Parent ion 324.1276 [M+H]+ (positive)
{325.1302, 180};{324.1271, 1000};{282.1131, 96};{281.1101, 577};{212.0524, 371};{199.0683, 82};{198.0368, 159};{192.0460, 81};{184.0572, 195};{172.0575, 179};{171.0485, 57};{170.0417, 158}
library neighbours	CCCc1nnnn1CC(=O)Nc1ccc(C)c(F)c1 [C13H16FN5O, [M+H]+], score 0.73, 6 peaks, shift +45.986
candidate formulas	C14H15F2N5O2 (+2.9 ppm), C17H22FNS2 (+7.9 ppm), C13H17N5O5 (-8.2 ppm); 44 CHNOPSFCl formulas within 10 ppm
formula	C14H15F2N5O2
precursor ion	C14H16F2N5O2+
name	1-(5,8-difluoro-3,4-dihydro-2H-1,4-benzoxazin-4-yl)-2-[5-(propan-2-yl)-1H-1,2,3,4-tetrazol-1-yl]ethan-1-one
smiles	C(C)(C)c1nnnn1CC(=O)N1CCOc2c(F)ccc(F)c21
instrument	Bruker timsTOF Pro 2
collision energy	20 eV
ccs	172.5
